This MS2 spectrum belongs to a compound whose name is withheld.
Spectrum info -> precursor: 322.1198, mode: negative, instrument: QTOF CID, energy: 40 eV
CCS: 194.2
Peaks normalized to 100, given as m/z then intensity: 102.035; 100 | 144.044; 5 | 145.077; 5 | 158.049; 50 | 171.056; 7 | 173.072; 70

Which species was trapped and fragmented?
[M-H]-
Neutral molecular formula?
C18H17N3O3
SMILES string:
COc1ccc(NC(=O)Cc2nn(C)c(=O)c3ccccc23)cc1
Record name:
N-(4-methoxyphenyl)-2-(3-methyl-4-oxo-3,4-dihydrophthalazin-1-yl)acetamide
